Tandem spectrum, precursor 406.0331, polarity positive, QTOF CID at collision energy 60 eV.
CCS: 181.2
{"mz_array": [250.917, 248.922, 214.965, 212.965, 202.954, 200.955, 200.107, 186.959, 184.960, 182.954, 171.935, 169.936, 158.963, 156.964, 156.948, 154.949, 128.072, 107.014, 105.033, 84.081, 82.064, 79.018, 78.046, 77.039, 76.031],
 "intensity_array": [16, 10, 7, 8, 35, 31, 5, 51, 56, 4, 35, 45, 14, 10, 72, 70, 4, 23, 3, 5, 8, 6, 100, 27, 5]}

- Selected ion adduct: [M+H]+
- What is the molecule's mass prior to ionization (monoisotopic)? 405.0246
- What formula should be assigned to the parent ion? C15H21BrNO5S+
- What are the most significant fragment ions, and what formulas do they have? 248.922 C7H6BrO3S+; 184.960 C7H6BrO+; 169.936 C6H3BrO+; 156.964 C6H6Br+; 154.949 C6H4Br+; 107.014 C6H3O2+; 78.046 C6H6+; 77.039 C6H5+
- Assignment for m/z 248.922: C7H6BrO3S+
- What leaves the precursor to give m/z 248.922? C8H15NO2
- Which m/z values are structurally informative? 84.081 = tetrahydropyridinium (piperidine type), 77.039 = phenyl
- Which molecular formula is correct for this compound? C15H20BrNO5S
- Equivalents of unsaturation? 6
- Structural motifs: ester; methoxy; sulfonamide; benzene ring; piperidine; aryl bromide
- What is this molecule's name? ethyl 1-(4-bromo-3-methoxybenzenesulfonyl)piperidine-3-carboxylate
- Top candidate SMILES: CCOC(=O)C1CCCN(S(=O)(=O)c2ccc(Br)c(OC)c2)C1
